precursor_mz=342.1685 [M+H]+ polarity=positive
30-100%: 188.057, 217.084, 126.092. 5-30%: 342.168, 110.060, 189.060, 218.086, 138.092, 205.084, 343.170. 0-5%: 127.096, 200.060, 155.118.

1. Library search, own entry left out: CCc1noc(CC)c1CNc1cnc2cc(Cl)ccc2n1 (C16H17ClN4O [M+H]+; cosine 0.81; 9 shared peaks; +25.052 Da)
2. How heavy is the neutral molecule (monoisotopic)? 341.1600
3. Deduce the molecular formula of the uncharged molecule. C16H19N7O2
4. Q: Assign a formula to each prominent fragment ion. 217.084 C9H9N6O+, 188.057 C8H6N5O+, 126.092 C7H12NO+
5. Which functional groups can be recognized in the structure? urea; pyrazole; pyrimidine
6. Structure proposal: CCc1noc(CC)c1CNC(=O)Nc1cnn(-c2ncccn2)c1
7. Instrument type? Bruker timsTOF Pro 2
8. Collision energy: 20 eV
9. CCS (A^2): 188.7
